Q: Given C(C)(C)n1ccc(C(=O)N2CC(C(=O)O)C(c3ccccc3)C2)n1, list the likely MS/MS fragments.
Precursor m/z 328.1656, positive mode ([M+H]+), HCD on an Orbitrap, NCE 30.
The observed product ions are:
95.024=12% [C4H3N2O+]
113.035=3%
129.070=2% [C10H9+]
137.071=33% [C7H9N2O+]
145.065=3% [C10H9O+]
155.082=100%
174.092=7% [C11H12NO+]
328.166=6% [C18H22N3O3+]
